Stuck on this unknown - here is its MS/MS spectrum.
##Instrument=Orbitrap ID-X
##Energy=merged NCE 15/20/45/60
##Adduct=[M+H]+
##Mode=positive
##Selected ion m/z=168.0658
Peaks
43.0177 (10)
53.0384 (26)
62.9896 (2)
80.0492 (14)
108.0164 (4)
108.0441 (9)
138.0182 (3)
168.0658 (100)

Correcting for [M+H]+, the parent compound comes out at 168.0658 - 1.0073 = 167.0585 Da.
Candidate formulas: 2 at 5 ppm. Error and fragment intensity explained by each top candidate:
C8H9NO3 +1.7 ppm, 91%
C6H11F2NS +3.0 ppm, 43%
C6H11F2NS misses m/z 108.0441; C8H9NO3 gets it as C6H6NO+.
Fragments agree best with C8H9NO3, which has 5 rings plus double bonds and a +1.7 ppm error.
Fragment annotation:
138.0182 C6H4NO3+, loss of C2H6
108.0441 C6H6NO+, loss of C2H4O2
80.0492 C5H6N+, loss of C3H4O3
Identified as Cc1oc(C2CC2)nc1C(=O)O (molecular formula C8H9NO3).
